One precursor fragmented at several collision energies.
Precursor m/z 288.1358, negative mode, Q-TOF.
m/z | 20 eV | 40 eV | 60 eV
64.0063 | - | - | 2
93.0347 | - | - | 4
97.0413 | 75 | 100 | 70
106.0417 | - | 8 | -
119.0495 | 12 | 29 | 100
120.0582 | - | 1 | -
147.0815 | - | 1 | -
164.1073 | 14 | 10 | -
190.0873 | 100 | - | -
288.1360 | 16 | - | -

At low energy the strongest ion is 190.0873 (C11H12NO2-), but at high energy 119.0495 (C8H7O-) outgrows it.
adduct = [M-H]-
fragments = 190.0873 C11H12NO2-; 164.1073 C10H14NO-; 119.0495 C8H7O-; 97.0413 C4H5N2O-
formula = C15H19N3O3
smiles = Cc1cc(NC(=O)NC(C)CCc2ccc(O)cc2)on1
